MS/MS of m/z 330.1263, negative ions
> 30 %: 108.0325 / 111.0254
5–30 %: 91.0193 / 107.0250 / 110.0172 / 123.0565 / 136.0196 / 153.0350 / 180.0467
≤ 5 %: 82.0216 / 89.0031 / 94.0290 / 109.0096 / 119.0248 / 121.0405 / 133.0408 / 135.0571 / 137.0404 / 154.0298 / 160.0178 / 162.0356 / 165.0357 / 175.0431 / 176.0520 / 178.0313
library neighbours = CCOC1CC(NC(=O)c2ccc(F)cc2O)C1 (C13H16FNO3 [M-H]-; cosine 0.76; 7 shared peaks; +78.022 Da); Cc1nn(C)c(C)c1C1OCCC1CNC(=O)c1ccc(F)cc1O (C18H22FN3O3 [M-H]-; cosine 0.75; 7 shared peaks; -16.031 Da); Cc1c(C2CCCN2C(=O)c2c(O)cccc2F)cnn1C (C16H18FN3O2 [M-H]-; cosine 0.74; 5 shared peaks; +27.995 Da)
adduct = [M-H]-
neutral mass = 331.1332
candidate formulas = C8H20F2N7O3P (+0.7 ppm), C19H22ClNO2 (-1.0 ppm), C17H18FN3O3 (+1.1 ppm), C17H18F5N (-7.1 ppm); 55 CHNOPSFCl formulas within 10 ppm
formula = C17H18FN3O3
fragments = 180.0467 C9H7FNO2-, 123.0565 C6H7N2O-, 121.0405 C6H5N2O-, 119.0248 C6H3N2O-, 111.0254 C6H4FO-, 108.0325 C5H4N2O-, 107.0250 C5H3N2O-, 91.0193 C6H3O-
groups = amide, phenol, methoxy, benzene ring, pyridine, piperazine, aryl fluoride
smiles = COc1ccnc(N2CCN(C(=O)c3ccc(F)cc3O)CC2)c1
instrument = Bruker timsTOF Pro 2
collision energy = 60 eV
ccs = 181.0
